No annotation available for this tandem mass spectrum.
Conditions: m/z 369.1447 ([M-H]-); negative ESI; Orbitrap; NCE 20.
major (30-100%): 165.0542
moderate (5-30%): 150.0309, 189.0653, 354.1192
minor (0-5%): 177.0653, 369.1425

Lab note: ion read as [M-H]-, so M = 369.1447 + 1.0073 = 370.1520 Da.
Mass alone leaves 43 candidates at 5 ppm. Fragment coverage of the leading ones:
C15H23ClN6O3 -0.1 ppm, 100%
C8H22F4N8O2S -0.8 ppm, 100%
C18H24F2N2O2S -1.8 ppm, 100%
C20H22N2O5 -2.4 ppm, 100%
C13H22N8O3S -4.3 ppm, 100%
Equal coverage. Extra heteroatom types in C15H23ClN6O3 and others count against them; C20H22N2O5 stands (-2.4 ppm, RDBE 11).
Working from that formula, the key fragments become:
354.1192 C19H18N2O5-, loss of a methyl radical (CH3)
189.0653 C10H9N2O2-, loss of C10H12O3
177.0653 C9H9N2O2-, loss of C11H12O3
165.0542 C9H9O3-, loss of C11H12N2O2
150.0309 C8H6O3-, loss of C12H15N2O2
Taken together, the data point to 7-{[3-(3,4-dimethoxyphenyl)-3-oxopropyl]amino}-2-methyl-2H-1,4-benzoxazin-3(4H)-one (C20H22N2O5; COc1ccc(C(=O)CCNc2ccc3c(c2)OC(C)C(=O)N3)cc1OC).
